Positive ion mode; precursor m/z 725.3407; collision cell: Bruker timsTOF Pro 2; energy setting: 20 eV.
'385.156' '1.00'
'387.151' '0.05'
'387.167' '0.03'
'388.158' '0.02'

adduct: [2M+H]+
formula: C19H26N2O3S
